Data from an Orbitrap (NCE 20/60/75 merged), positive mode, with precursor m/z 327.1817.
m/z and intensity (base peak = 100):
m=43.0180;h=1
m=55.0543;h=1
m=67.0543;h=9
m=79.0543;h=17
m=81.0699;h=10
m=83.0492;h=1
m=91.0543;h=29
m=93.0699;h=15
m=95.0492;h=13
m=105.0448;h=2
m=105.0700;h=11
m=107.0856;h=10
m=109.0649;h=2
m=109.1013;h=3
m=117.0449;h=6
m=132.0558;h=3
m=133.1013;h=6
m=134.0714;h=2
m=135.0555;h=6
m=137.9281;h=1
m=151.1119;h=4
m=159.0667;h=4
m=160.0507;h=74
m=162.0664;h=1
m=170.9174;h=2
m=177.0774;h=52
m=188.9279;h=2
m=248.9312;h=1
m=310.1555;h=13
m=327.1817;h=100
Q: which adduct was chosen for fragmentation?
[M+H]+
Deduce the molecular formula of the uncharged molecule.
C18H22N4O2
Q: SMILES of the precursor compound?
NC(=O)c1cnc2[nH]ccc2c1NC1C2CC3CC1CC(O)(C3)C2
Compound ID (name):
Peficitinib
